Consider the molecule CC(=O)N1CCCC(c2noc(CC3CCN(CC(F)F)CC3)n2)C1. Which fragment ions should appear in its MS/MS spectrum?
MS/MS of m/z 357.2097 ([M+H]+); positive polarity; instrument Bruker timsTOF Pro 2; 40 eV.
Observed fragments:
357.2101|6
190.1040|100
168.1136|9
146.0779|66
126.1030|71
83.0498|8
CCS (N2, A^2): 174.6
